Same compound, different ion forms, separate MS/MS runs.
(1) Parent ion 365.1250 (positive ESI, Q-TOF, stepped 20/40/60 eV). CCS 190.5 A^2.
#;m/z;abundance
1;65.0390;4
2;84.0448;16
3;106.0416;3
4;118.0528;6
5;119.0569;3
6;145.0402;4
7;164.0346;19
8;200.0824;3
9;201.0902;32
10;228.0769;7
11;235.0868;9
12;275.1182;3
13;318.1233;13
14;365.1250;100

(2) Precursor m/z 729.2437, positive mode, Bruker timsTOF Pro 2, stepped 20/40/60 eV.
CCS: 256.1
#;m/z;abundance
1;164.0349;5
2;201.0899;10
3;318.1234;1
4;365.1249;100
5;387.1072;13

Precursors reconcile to 364.1177 from 365.1250 as [M+H]+, 364.1182 from 729.2437 as [2M+H]+.
- Give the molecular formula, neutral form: C19H16N4O4
- Which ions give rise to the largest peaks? from the [M+H]+ precursor, 318.1233 C19H16N3O2+; 228.0769 C12H10N3O2+; 164.0346 C8H6NO3+; 145.0402 C8H5N2O+; 118.0528 C7H6N2+
- Output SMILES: Cc1cc(=O)[nH]c(-c2cccc(NC(=O)c3cccc(C)c3[N+](=O)[O-])c2)n1
